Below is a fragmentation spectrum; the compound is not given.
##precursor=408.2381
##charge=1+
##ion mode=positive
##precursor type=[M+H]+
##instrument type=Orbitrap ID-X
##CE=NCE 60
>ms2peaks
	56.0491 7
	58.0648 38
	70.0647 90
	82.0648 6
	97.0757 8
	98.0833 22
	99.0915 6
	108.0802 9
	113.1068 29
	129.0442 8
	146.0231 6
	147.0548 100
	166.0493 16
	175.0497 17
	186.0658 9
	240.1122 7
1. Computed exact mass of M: 407.2321
2. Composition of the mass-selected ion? C23H30N5O2+
3. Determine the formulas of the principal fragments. 113.1068 C6H13N2+; 70.0647 C4H8N+; 58.0648 C3H8N+
4. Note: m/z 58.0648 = C3H8N+
5. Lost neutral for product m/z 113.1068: C17H17N3O2
6. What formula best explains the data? C23H29N5O2
7. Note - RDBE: 12
8. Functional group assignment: amide; tertiary amine; benzene ring; piperidine; piperazine; alkyne
9. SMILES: c12ccccc1nc(C(=O)N1CCC(OCC#CCN3CCN(C)CC3)CC1)cn2
